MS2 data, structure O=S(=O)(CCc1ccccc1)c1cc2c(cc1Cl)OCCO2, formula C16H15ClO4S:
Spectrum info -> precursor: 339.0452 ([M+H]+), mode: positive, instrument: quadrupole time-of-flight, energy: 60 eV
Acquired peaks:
77.0394 313
79.0550 282
103.0551 330
105.0708 999
201.9494 25
Ion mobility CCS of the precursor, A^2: 179.3
